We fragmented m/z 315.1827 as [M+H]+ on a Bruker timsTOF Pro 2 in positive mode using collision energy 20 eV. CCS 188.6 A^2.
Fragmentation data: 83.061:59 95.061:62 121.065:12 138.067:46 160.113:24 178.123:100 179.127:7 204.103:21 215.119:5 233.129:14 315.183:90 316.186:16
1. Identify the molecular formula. C17H22N4O2
2. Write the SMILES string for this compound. CC1CN(C(=O)NCc2cnn(C)c2)CC(c2ccccc2)O1
3. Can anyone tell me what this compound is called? 2-methyl-N-[(1-methyl-1H-pyrazol-4-yl)methyl]-6-phenylmorpholine-4-carboxamide
